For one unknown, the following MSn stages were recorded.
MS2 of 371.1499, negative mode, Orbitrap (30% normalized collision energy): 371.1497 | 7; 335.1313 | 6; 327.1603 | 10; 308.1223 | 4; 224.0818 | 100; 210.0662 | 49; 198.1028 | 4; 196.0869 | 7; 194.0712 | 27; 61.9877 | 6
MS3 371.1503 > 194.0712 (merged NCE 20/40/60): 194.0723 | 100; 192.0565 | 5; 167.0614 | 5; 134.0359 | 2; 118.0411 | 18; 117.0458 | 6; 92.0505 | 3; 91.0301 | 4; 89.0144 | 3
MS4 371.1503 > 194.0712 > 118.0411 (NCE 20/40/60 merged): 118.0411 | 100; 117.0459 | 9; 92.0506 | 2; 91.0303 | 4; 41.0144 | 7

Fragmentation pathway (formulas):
C22H19N4O2- -(C10H11NO2)-> C12H8N3- -(C6H4)-> C6H4N3-
Adduct: [M-H]-
Formula: C22H20N4O2
Smiles: Cc1cccc(NC(=O)Cn2c(=O)n(-c3ccccc3)c3ncccc32)c1C
